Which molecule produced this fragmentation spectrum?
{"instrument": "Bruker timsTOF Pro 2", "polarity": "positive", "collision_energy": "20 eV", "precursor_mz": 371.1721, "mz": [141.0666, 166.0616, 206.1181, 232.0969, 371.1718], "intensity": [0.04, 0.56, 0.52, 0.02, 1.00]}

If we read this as [M+H]+, the neutral should be 371.1721 - 1.0073 = 370.1648 Da.
77 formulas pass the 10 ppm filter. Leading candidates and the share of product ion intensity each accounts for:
C12H22N10O2S +0.1 ppm, 100%
C16H23FN4O5 -1.1 ppm, 100%
C19H22N4O4 +1.9 ppm, 100%
Tied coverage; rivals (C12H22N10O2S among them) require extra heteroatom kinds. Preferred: C19H22N4O4, +1.9 ppm, RDBE 11.
Product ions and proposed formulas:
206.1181 C12H16NO2+, loss of C7H7N3O2
166.0616 C7H8N3O2+, loss of C12H15NO2
Substructures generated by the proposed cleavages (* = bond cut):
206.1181 *N1CCC(c2ccccc2C(=O)O)CC1
166.0616 *C(=O)Nc1cc(COC)ncn1
Solution: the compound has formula C19H22N4O4 and SMILES COCc1cc(NC(=O)N2CCC(c3ccccc3C(=O)O)CC2)ncn1.
